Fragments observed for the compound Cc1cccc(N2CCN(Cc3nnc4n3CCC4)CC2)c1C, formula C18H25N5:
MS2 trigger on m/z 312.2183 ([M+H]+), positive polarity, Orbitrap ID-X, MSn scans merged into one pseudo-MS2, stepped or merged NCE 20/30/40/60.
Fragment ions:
42.034 | 13 C2H4N+; 70.065 | 49 C4H8N+; 105.070 | 9 C8H9+; 117.057 | 7 C8H7N+; 130.065 | 4 C9H8N+; 131.073 | 3 C9H9N+; 132.081 | 11 C9H10N+; 144.081 | 12 C10H10N+; 145.088 | 11 C10H11N+; 160.112 | 25 C11H14N+; 188.131 | 13 C12H16N2+; 203.154 | 100 C13H19N2+; 312.218 | 34 C18H26N5+
